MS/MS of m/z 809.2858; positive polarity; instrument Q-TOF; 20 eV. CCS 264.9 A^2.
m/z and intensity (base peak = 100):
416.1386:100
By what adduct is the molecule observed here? [2M+Na]+. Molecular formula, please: C22H20FN3O3. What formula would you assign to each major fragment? 416.1386 C22H20FN3NaO3+. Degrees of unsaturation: 14.
